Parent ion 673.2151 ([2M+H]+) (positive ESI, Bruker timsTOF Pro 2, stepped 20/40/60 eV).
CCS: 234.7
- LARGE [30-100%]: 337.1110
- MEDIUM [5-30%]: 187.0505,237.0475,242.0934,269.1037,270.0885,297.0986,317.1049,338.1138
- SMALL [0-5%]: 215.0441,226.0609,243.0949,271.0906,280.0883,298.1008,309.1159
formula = C15H14F2N4O3
smiles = O=C1CN(C(=O)c2c[nH]nc2-c2cccc(OC(F)F)c2)CCN1
